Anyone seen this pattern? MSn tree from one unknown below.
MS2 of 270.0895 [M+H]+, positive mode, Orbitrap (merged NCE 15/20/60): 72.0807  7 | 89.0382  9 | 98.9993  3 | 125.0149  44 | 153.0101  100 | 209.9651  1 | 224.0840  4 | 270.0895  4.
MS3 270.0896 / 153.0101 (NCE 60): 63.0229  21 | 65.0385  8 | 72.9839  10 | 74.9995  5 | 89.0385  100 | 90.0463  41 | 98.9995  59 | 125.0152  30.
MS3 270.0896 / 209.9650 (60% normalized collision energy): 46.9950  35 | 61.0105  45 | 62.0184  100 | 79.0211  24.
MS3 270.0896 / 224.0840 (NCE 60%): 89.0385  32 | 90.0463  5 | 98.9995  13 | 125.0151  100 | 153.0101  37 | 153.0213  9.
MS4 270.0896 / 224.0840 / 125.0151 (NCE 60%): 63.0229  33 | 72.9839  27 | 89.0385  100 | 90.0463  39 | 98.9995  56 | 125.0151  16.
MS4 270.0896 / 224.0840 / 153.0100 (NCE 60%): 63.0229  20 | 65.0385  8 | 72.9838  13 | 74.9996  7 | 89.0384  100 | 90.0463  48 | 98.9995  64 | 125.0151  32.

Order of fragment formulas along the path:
C13H17ClNO3+, minus C5H11NO2 gives C8H6ClO+
C13H17ClNO3+, minus CH2O2 gives C12H15ClNO+, minus C5H9NO gives C7H6Cl+
C13H17ClNO3+, minus CH2O2 gives C12H15ClNO+, minus C4H9N gives C8H6ClO+
{"formula": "C13H16ClNO3", "name": "2-[1-(2-chloro-4-methylphenyl)-N-methylformamido]butanoic acid", "smiles": "c1(C(=O)N(C)C(CC)C(=O)O)ccc(C)cc1Cl"}
